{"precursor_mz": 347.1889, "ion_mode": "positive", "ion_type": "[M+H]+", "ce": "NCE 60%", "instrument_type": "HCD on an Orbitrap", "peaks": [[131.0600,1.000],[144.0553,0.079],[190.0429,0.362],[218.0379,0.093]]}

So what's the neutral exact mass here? 346.1827. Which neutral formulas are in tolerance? C20H27ClN2O (+1.2 ppm), C16H28FN2O3P (-1.5 ppm), C9H25F2N8O2P (+2.9 ppm), C18H26N4OS (-3.2 ppm); 21 CHNOPSFCl formulas within 5 ppm. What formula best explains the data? C18H26N4OS. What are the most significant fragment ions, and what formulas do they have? 218.0379 C10H8N3OS+, 190.0429 C9H8N3S+, 144.0553 C8H6N3+, 131.0600 C8H7N2+. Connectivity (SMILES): CCCCNc1nc(SCC(=O)NC(C)CC)nc2ccccc12.
